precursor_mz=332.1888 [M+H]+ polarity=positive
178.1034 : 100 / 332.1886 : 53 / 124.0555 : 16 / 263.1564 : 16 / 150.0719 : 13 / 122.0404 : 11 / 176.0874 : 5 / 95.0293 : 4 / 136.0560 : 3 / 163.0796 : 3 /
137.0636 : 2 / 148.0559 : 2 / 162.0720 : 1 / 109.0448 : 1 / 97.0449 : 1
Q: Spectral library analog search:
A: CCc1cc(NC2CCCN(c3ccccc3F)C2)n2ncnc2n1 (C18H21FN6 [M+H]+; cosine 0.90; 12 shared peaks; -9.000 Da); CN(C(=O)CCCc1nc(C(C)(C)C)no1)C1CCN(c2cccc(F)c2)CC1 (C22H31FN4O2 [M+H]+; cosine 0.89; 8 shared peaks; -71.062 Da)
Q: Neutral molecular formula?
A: C17H22FN5O
Q: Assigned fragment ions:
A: 263.1564 C15H20FN2O+, 178.1034 C11H13FN+, 150.0719 C9H9FN+, 124.0555 C7H7FN+, 122.0404 C7H5FN+
Q: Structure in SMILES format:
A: c1cc(F)ccc1N1CCC(N(C)C(=O)CCn2cncn2)CC1
Q: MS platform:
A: Bruker timsTOF Pro 2
Q: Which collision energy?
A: 20/40/60 eV combined
Q: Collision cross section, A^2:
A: 172.9
